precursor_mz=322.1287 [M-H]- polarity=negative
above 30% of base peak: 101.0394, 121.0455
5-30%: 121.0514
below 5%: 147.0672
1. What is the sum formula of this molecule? C17H22FNO2S
2. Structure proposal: O=C(NCC1(O)CCSCC1)C1(c2cccc(F)c2)CCC1
3. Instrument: Bruker timsTOF Pro 2
4. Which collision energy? 60 eV
5. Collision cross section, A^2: 176.0
